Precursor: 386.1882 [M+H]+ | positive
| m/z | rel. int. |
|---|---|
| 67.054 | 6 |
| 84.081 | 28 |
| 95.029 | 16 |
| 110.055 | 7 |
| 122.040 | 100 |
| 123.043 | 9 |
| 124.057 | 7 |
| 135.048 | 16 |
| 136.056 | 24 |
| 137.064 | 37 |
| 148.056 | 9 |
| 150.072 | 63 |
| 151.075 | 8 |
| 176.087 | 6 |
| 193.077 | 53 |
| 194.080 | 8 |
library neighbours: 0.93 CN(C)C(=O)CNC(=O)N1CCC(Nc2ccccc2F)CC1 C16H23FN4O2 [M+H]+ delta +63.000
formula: C21H24FN3O3
diagnostic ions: 84.081 = tetrahydropyridinium (piperidine type)
smiles: O=C(NCC1COc2ccccc2O1)N1CCC(Nc2ccc(F)cc2)CC1
name: N-[(2,3-dihydro-1,4-benzodioxin-2-yl)methyl]-4-[(4-fluorophenyl)amino]piperidine-1-carboxamide
instrument: Bruker timsTOF Pro 2
collision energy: 60 eV
ccs: 181.1
